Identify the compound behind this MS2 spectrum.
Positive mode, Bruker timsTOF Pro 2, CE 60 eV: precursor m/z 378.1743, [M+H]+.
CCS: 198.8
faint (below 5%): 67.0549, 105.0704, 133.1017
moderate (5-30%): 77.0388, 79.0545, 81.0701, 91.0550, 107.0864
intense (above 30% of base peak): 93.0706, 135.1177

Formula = C20H27NO4S
Smiles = CC(Oc1ccc(S(C)(=O)=O)cc1)C(=O)NC12CC3CC(CC(C3)C1)C2
Name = N-(adamantan-1-yl)-2-(4-methanesulfonylphenoxy)propanamide
